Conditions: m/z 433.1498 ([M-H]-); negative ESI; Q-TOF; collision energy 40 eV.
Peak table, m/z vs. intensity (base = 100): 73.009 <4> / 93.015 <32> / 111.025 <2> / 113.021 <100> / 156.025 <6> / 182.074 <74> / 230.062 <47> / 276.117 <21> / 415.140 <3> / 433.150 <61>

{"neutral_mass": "434.1573", "fragments": "230.062 C13H9FNO2-, 182.074 C10H13ClN-, 113.021 C6H3F2-, 93.015 C6H2F-, 73.009 C6H-", "formula": "C23H25ClF2N2O2", "rdbe": "11", "groups": "amide, benzene ring, piperidine, aryl fluoride, aryl chloride", "smiles": "CCc1ccc(Cl)c(CC)c1NC(=O)C1CCN(C(=O)c2ccc(F)cc2F)CC1"}
